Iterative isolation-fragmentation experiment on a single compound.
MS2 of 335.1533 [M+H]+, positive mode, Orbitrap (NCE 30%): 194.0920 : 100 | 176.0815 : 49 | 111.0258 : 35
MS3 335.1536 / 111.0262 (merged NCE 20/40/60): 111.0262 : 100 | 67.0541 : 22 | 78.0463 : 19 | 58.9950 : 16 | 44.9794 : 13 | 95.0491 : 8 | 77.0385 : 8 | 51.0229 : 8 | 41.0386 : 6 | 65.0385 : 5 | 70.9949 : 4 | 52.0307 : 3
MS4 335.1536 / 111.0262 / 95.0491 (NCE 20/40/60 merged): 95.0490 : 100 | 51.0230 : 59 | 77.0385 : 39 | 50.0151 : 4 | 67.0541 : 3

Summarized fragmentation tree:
C16H23N4O2S+, minus C10H16N4O2 gives C6H7S+
- What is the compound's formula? C16H22N4O2S
- What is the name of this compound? 3-methyl-1-[1-methyl-3-(oxolan-2-yl)-1H-pyrazol-5-yl]-3-[(5-methylthiophen-2-yl)methyl]urea
- What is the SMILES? Cc1ccc(CN(C)C(=O)Nc2cc(C3CCCO3)nn2C)s1
